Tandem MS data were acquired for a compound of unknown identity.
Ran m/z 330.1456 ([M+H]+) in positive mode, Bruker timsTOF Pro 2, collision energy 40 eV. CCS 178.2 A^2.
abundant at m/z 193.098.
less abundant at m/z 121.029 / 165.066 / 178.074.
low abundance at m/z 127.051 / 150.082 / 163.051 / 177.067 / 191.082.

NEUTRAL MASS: 329.1376
PRECURSOR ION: C17H20N3O4+
FRAGMENTS: 193.098 C10H13N2O2+; 165.066 C8H9N2O2+; 121.029 C7H5O2+
FORMULA: C17H19N3O4
RDBE: 10
GROUPS: amide, phenol, methoxy, benzene ring, pyrimidine
SMILES: COc1cnc(C2(NC(=O)c3ccccc3O)CCCC2)[nH]c1=O
